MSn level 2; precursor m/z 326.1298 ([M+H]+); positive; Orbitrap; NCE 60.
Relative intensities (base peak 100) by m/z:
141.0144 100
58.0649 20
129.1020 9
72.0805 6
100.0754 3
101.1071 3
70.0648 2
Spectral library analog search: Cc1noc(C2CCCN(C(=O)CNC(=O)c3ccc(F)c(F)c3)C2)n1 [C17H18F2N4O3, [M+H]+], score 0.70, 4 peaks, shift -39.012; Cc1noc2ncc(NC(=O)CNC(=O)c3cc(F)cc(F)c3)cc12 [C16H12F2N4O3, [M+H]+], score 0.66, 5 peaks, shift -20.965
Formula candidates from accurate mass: C10H17F6N3O2 (+0.1 ppm), C12H24ClN3O3S (-0.5 ppm), C20H20ClNO (-2.5 ppm), C15H17F2N3O3 (-3.9 ppm); 24 CHNOPSFCl formulas within 5 ppm
Neutral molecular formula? C15H17F2N3O3
Total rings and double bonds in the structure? 8
Enter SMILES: CC1CN(C(=O)CNC(=O)c2ccc(F)cc2F)CC(=O)N1C
